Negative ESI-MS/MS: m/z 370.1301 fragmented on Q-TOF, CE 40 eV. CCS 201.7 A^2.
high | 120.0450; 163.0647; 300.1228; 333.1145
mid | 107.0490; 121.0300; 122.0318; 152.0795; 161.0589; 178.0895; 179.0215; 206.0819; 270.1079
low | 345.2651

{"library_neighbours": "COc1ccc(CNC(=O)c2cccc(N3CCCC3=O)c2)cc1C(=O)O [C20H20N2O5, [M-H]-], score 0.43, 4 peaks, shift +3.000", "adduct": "[M-H]-", "formula": "C20H21NO6", "smiles": "COc1ccc(CNC(=O)CCc2ccc3c(c2)OCCO3)cc1C(=O)O"}
